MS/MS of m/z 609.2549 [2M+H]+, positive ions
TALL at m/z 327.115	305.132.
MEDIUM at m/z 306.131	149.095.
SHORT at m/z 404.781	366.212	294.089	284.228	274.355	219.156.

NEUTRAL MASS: 304.1245
FORMULA: C16H20N2O2S
FRAGMENTS: 149.095 C10H13O+
GROUPS: amide; methoxy; benzene ring; thiazole
SMILES: COc1ccc(CC(C)N(C)C(=O)c2scnc2C)cc1
INSTRUMENT: Bruker timsTOF Pro 2
COLLISION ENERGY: stepped 20/40/60 eV
CCS: 228.1
